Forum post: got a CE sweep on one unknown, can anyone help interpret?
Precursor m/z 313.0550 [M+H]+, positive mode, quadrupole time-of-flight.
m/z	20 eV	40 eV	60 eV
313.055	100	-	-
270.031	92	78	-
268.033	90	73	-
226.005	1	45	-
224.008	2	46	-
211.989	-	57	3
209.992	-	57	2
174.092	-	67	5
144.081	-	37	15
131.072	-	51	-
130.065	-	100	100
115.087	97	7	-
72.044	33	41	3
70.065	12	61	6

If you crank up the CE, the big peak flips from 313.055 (C13H18BrN2O2+) to 130.065 (C9H8N+).
1. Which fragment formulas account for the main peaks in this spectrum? 268.033 C12H15BrNO+; 224.008 C10H11BrN+; 209.992 C9H9BrN+; 174.092 C11H12NO+; 144.081 C10H10N+; 131.072 C9H9N+; 130.065 C9H8N+; 115.087 C5H11N2O+
2. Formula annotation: C13H17BrN2O2
3. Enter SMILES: CC(C(N)=O)N1CCOC(c2ccccc2Br)C1
